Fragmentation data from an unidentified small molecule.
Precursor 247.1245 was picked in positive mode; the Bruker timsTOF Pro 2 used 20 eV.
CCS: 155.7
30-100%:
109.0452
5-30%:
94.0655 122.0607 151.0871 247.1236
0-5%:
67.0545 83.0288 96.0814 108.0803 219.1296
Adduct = [M+H]+
Formula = C14H15FN2O
Smiles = N#CC1(C(=O)NCc2ccccc2F)CCCC1
